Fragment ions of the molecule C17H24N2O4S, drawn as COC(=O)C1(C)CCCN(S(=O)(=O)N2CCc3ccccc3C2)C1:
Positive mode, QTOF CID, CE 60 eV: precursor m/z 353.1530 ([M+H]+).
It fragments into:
Tall (30-100%):
117.0581 [C8H7N+],130.0659 [C9H8N+],132.0816 [C9H10N+]
Medium (5-30%):
77.0392 [C6H5+],82.0659 [C5H8N+],96.0813 [C6H10N+],98.0970 [C6H12N+],103.0550 [C8H7+],105.0705 [C8H9+],115.0548 [C9H7+],124.0065,192.0690 [C7H14NO3S+]
CCS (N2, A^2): 172.4
